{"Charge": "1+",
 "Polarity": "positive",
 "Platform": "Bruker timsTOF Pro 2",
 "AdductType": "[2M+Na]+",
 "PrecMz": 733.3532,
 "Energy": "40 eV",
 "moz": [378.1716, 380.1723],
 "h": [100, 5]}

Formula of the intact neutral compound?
C18H29NO4S
Formula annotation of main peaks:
378.1716 C18H29NNaO4S+
